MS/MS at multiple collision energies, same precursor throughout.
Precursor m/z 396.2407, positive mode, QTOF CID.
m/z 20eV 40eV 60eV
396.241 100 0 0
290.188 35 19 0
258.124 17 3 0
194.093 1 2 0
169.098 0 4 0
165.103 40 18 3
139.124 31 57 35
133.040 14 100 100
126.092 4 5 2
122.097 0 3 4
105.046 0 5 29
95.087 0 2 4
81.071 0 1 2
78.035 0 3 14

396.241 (C22H30N5O2+) rules the low-energy spectrum, and 133.040 (C7H5N2O+) rules the high-energy one.
{"adduct": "[M+H]+", "fragments": "290.188 C16H24N3O2+, 258.124 C14H16N3O2+, 165.103 C9H13N2O+, 139.124 C8H15N2+, 133.040 C7H5N2O+, 105.046 C6H5N2+, 78.035 C5H4N+", "formula": "C22H29N5O2", "smiles": "Cn1cc(C#N)cc1C(=O)N1CCCC(Cc2nc(C3CCCCCC3)no2)C1"}
